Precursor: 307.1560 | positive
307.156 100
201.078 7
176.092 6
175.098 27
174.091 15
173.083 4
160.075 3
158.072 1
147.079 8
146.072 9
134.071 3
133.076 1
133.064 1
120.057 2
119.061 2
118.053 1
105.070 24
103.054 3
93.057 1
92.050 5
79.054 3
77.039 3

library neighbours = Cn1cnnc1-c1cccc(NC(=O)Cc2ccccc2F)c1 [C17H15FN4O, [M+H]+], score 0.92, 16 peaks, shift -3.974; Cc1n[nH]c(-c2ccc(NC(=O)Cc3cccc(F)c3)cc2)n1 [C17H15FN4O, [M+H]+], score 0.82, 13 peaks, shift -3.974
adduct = [M+H]+
neutral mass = 306.1481
formula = C18H18N4O
precursor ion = C18H19N4O+
fragments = 201.078 C10H9N4O+; 175.098 C9H11N4+; 146.072 C8H8N3+; 105.070 C8H9+; 92.050 C6H6N+
diagnostic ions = 77.039 = phenyl
groups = amide; benzene ring
smiles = c1ccc(CC(=O)Nc2cccc(-c3nncn3C)c2)c(C)c1
instrument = Bruker timsTOF Pro 2
collision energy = stepped 20/40/60 eV
ccs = 179.1
